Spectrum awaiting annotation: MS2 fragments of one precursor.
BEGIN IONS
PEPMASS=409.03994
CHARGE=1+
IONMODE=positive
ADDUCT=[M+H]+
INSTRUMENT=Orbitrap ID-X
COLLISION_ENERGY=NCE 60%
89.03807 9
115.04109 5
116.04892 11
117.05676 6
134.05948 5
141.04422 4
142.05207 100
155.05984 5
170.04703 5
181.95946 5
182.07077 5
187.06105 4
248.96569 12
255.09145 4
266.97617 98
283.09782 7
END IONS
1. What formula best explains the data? C18H13BrN6O
2. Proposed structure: O=C(Nc1cn[nH]c1-c1ccccn1)c1ccn(-c2ccc(Br)cc2)n1
3. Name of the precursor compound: 1-(4-bromophenyl)-N-[3-(pyridin-2-yl)-1H-pyrazol-4-yl]-1H-pyrazole-3-carboxamide
